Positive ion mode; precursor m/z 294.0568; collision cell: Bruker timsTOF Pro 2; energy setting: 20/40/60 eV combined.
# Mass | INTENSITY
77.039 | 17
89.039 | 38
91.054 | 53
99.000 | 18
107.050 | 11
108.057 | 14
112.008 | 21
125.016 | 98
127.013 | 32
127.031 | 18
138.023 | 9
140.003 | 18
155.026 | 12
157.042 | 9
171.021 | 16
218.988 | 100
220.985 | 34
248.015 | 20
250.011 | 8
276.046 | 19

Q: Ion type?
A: [M+H]+
Q: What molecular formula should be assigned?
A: C11H16ClNO4S
Q: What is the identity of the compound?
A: 5-chloro-N-(3-hydroxypropyl)-2-methoxy-4-methylbenzene-1-sulfonamide
Q: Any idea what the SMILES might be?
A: COc1cc(C)c(Cl)cc1S(=O)(=O)NCCCO
